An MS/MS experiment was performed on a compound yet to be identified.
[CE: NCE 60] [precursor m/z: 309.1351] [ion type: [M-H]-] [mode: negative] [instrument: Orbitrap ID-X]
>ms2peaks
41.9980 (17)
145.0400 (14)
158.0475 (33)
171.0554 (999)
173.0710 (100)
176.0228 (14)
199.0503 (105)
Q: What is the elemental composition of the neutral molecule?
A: C17H18N4O2
Q: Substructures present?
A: amide, benzene ring, pyrimidine
Q: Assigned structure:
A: Cn1cccc1CNC(=O)CCc1nc(=O)c2ccccc2[nH]1
